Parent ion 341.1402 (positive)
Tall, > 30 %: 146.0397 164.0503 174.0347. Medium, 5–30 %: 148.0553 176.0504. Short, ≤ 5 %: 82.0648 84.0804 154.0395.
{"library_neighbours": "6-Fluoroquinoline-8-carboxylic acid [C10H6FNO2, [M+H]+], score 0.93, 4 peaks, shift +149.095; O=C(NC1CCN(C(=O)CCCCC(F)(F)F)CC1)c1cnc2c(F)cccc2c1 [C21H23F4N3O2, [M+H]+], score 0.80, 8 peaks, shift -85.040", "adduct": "[M+H]+", "candidate_formulas": "C15H21ClF4N2 (0.0 ppm), C13H18ClFN8 (+0.7 ppm), C18H17FN4O2 (-1.9 ppm); 31 CHNOPSFCl formulas within 5 ppm", "formula": "C18H17FN4O2", "fragments": "176.0504 C10H7FNO+; 174.0347 C10H5FNO+; 146.0397 C9H5FN+", "rdbe": "12", "smiles": "Cc1nc(C2CCCCN2C(=O)c2cnc3ccc(F)cc3c2)no1", "instrument": "Orbitrap ID-X", "collision_energy": "60% (normalized)"}
